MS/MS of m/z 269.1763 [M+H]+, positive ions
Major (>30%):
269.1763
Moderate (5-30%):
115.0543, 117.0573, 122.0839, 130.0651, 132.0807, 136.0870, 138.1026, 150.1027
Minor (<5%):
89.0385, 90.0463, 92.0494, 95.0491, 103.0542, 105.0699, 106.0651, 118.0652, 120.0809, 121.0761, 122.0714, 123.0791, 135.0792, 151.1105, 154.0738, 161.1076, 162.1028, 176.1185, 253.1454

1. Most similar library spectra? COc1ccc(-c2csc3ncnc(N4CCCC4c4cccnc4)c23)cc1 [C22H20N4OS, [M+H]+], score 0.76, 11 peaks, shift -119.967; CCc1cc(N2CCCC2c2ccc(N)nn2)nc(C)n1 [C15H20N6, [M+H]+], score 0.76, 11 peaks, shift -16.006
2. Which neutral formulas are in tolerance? C16H20N4 (+0.8 ppm), C12H25FO5 (+1.6 ppm), C8H24N6O2S (+3.3 ppm), C13H21FN4O (-3.4 ppm)
3. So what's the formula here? C16H20N4
4. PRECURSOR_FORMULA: C16H21N4+
5. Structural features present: pyridine, pyrrolidine, pyrimidine
6. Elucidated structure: n1cnc(C(C)C)cc1N1CCCC1c1cccnc1
7. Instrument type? Orbitrap ID-X, MSn scans merged into one pseudo-MS2
8. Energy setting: NCE 20/40/45/60 merged
